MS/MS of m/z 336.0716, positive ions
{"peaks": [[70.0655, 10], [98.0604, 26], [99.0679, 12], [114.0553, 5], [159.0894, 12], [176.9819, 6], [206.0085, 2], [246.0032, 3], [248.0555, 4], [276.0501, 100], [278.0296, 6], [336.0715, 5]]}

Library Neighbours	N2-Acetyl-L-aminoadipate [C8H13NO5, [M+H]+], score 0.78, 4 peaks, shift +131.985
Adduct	[M+H]+
Candidate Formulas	C13H15F2NO5S (+1.3 ppm), C19H13NO3S (+8.1 ppm), C10H17Cl2F2N3O3 (+8.4 ppm); 84 CHNOPSFCl formulas within 10 ppm
Formula	C13H15F2NO5S
Smiles	COC(=O)C1CN(S(=O)(=O)c2ccc(F)c(F)c2)CC(C)O1
Instrument	Bruker timsTOF Pro 2
Collision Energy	20 eV
Ccs	174.8
